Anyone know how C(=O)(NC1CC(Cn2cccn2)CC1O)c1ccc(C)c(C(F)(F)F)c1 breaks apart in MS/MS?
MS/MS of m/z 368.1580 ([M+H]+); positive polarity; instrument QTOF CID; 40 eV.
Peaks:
69.046/27;77.039/43;79.055/84;159.042/92;187.037/999;204.064/48
CCS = 186.4
